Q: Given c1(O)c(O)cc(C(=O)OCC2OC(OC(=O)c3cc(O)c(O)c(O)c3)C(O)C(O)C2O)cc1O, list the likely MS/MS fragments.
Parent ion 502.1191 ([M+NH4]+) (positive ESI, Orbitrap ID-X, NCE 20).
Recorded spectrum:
97.028; 0.03 "C5H5O2+"
127.039; 0.07 "C6H7O3+"
145.050; 0.07 "C6H9O4+"
153.018; 1.00 "C7H5O4+"
171.029; 0.46 "C7H7O5+"
297.061; 0.39 "C13H13O8+"
315.072; 0.69 "C13H15O9+"
467.081; 0.03 "C20H19O13+"
